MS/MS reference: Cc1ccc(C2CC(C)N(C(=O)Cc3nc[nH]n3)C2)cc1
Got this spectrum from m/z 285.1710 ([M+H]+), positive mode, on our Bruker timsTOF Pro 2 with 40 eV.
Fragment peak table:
82.0409 100 C3H4N3+
91.0547 8 C7H7+
105.0704 81 C8H9+
110.0355 79 C4H4N3O+
115.0547 8 C9H7+
117.0704 31 C9H9+
119.0733 5
119.0863 8 C9H11+
129.0705 16 C10H9+
131.0862 36 C10H11+
134.0971 59 C9H12N+
142.0782 4 C11H10+
144.0940 29 C11H12+
157.1019 7 C12H13+
159.1176 51 C12H15+
176.1441 18 C12H18N+
Collision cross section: 172.7
